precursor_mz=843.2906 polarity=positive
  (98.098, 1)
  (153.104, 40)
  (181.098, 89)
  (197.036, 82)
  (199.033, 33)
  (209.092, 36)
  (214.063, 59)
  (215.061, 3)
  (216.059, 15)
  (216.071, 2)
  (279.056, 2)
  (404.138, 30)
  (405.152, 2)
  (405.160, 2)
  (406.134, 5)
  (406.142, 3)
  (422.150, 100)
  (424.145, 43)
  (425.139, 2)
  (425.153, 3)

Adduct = [2M+H]+
Formula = C20H24ClN3O5
Smiles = O=C(CN1C(=O)NC2(CCCCC2)C1=O)NCCc1cc(Cl)c2c(c1)OCCO2
Instrument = Bruker timsTOF Pro 2
Collision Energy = 60 eV
Ccs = 269.7
